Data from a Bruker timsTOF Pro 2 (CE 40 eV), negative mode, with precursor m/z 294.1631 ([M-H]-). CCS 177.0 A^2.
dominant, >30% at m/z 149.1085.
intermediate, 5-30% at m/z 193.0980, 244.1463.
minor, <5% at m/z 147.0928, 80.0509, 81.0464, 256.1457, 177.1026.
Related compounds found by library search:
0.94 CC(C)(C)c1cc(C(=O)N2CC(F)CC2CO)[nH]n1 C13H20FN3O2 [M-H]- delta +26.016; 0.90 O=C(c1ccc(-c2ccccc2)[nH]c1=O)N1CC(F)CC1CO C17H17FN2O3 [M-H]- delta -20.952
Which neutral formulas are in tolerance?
C15H22FN3O2 (+2.6 ppm), C15H25N3OS (-4.9 ppm), C8H19F2N9O (+7.8 ppm); 14 CHNOPSFCl formulas within 10 ppm
Which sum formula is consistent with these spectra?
C15H22FN3O2
Label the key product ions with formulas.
193.0980 C10H13N2O2-, 149.1085 C9H13N2-, 147.0928 C9H11N2-
Anyone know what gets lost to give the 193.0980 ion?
C5H8FN
Predicted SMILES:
O=C(c1cc(C2CCCCC2)n[nH]1)N1CC(F)CC1CO
